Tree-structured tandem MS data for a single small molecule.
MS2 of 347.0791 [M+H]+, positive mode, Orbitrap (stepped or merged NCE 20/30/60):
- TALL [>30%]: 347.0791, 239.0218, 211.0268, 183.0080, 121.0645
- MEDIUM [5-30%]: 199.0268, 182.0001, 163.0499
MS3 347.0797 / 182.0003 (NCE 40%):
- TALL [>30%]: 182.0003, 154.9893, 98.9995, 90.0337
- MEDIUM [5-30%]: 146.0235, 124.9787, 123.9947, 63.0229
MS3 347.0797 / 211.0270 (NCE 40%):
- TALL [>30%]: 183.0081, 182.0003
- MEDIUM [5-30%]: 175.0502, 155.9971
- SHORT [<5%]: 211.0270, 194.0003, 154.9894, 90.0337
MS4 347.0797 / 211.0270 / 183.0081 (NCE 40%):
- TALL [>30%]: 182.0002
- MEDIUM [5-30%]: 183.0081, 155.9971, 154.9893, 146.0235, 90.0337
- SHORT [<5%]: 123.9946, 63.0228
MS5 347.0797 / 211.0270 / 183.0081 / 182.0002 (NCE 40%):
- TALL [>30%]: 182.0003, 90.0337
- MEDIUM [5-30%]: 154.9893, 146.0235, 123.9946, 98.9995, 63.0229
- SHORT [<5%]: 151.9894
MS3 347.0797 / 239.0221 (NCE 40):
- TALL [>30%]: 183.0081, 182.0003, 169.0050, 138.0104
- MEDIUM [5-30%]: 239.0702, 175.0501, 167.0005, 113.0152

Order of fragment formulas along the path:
C17H16ClN2O4+, minus C9H11NO2 gives C8H5ClNO2+
C17H16ClN2O4+, minus C8H8O2 gives C9H8ClN2O2+, minus CH2N gives C8H6ClNO2+, minus H gives C8H5ClNO2+
C17H16ClN2O4+, minus C7H8O gives C10H8ClN2O3+
{"formula": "C17H15ClN2O4", "smiles": "Cc1ccc(OCC(=O)NN=Cc2cc3c(cc2Cl)OCO3)cc1"}
